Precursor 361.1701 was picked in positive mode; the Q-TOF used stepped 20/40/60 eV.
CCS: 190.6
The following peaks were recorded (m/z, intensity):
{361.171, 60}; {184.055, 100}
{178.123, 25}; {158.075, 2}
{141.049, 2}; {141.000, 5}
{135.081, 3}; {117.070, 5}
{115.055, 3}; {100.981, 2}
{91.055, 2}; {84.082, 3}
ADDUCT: [M+H]+
FORMULA: C18H24N4O2S
SMILES: CCCCc1nnc(NC(=O)N2CCOC(C)(c3ccccc3)C2)s1
